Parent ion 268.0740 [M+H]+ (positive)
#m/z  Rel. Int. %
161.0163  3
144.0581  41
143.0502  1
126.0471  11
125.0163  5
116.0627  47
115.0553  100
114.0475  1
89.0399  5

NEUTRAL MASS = 267.0662
FORMULA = C13H14ClNO3
FRAGMENTS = 126.0471 C10H6+, 125.0163 C7H6Cl+, 116.0627 C9H8+, 115.0553 C9H7+, 89.0399 C7H5+
GROUPS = carboxylic acid, amide, benzene ring, aryl chloride
SMILES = c1ccc(C2CC2C(=O)N(C)CC(=O)O)c(Cl)c1
INSTRUMENT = Bruker timsTOF Pro 2
COLLISION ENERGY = 60 eV
CCS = 156.7
